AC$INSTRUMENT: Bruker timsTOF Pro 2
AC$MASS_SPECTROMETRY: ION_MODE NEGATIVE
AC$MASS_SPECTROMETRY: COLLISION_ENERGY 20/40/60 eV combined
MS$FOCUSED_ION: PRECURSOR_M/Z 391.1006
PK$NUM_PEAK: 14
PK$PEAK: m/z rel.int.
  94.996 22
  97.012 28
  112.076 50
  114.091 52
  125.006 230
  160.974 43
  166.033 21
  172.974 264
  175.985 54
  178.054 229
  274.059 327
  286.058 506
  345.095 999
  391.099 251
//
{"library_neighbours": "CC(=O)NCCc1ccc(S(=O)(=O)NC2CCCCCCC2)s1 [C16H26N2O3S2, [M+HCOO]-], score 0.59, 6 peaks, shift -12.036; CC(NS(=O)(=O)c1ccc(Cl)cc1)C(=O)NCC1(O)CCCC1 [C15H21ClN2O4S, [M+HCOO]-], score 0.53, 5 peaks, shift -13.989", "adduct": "[M+HCOO]-", "formula": "C14H22N2O4S2", "fragments": "345.095 C14H21N2O4S2-, 286.058 C12H16NO3S2-, 274.059 C11H16NO3S2-, 178.054 C6H12NO3S-, 172.974 C6H5O2S2-", "neutral_losses": "CH2O2 (formic acid from the adduct) to 345.095", "groups": "amide, alcohol, sulfonamide, pyrrolidine, thiophene", "smiles": "C1(C)CN(S(=O)(=O)c2ccc(CCNC(C)=O)s2)CC1CO", "name": "N-[2-(5-{[(3S,4S)-3-(hydroxymethyl)-4-methylpyrrolidin-1-yl]sulfonyl}thiophen-2-yl)ethyl]acetamide"}
